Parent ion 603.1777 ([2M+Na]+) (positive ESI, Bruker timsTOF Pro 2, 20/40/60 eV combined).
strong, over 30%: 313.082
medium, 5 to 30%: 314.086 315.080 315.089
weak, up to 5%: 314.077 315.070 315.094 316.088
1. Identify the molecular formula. C14H15ClN4O
